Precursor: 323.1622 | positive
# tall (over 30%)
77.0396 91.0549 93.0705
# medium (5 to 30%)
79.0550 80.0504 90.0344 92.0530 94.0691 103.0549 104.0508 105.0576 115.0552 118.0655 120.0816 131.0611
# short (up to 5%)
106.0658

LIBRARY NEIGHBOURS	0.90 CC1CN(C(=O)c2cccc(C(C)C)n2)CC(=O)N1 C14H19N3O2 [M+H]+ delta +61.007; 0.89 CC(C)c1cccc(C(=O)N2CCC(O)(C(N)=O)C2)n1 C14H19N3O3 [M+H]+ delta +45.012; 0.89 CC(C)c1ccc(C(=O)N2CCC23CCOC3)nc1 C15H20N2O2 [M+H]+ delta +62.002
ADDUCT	[M+H]+
NEUTRAL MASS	322.1542
CANDIDATE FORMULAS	C17H18N6O (+2.2 ppm), C15H23N4O2P (-2.9 ppm), C11H20F2N6O3 (-4.9 ppm), C16H25F3OS (-9.0 ppm), C10H23N6O4P (+9.6 ppm); 39 CHNOPSFCl formulas within 10 ppm
FORMULA	C17H18N6O
PRECURSOR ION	C17H19N6O+
FRAGMENTS	91.0549 C7H7+; 90.0344 C6H4N+; 77.0396 C6H5+
SMILES	Cc1nnnn1-c1cccc(NC(=O)c2cccc(C(C)C)n2)c1
INSTRUMENT	Bruker timsTOF Pro 2
COLLISION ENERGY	60 eV
CCS	187.9
